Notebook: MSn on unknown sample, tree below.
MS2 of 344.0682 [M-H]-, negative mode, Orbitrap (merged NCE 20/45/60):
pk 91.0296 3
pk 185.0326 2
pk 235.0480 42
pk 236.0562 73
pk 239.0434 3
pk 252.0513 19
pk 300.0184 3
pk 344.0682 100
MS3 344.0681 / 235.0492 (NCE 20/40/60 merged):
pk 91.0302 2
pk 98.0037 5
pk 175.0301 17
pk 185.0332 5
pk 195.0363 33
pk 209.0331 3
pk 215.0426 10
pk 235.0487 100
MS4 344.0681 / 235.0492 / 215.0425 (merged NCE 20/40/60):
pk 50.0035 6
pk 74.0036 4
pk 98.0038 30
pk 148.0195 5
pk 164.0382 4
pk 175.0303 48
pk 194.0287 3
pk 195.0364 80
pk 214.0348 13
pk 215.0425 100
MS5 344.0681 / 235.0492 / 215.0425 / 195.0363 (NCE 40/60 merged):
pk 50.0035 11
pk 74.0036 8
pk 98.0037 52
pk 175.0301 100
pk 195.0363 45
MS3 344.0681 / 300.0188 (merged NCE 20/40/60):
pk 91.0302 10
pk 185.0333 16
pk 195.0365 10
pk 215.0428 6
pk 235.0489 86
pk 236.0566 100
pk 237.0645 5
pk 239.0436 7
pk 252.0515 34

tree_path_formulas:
C14H13F3N3O2S-, minus C2H7NO2S gives C12H6F3N2-, minus FH gives C12H5F2N2-, minus FH gives C12H4FN2-
C14H13F3N3O2S-, minus C2H6N gives C12H7F3N2O2S-
Proposed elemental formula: C14H14F3N3O2S. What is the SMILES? CN(C)S(=O)(=O)c1ccc(Nc2cccc(C(F)(F)F)c2)nc1. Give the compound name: N,N-dimethyl-6-[3-(trifluoromethyl)anilino]-3-pyridinesulfonamide.
